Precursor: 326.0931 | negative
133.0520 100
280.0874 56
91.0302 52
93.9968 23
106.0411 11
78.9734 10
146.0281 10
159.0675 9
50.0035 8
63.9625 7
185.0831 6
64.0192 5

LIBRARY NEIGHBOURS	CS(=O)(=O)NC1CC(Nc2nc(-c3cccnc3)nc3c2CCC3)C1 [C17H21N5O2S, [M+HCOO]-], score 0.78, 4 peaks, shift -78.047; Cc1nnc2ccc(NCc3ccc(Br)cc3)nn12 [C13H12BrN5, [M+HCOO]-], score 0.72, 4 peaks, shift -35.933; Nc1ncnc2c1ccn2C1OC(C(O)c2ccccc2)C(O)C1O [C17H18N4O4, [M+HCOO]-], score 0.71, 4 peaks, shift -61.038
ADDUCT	[M+HCOO]-
FORMULA	C11H15N5O2S
PRECURSOR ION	C12H16N5O4S-
SMILES	n1cnc2[nH]ccc2c1NC1CC(NS(C)(=O)=O)C1
INSTRUMENT	Orbitrap ID-X, MSn scans merged into one pseudo-MS2
COLLISION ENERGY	merged NCE 15/20/40/60
